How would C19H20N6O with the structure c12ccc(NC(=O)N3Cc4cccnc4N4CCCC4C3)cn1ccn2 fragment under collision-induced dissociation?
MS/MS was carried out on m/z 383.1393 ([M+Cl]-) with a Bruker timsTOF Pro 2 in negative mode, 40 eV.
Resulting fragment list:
132.057=12.2 [C7H6N3-] 158.036=100.0 [C8H4N3O-] 186.104=11.4 [C11H12N3-] 188.119=14.2 [C11H14N3-] 347.162=28.5 [C19H19N6O-]
